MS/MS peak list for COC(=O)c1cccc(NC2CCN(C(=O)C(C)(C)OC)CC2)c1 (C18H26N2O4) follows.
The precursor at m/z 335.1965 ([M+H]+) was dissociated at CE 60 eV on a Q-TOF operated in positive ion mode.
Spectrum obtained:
{"peak_list": [[130.066, 100], [73.066, 77], [174.056, 25], [129.058, 15], [158.062, 11], [188.072, 11], [84.082, 10], [103.056, 6], [82.066, 5], [95.087, 4], [77.040, 4], [144.082, 4]]}
Ion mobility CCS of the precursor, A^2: 184.0
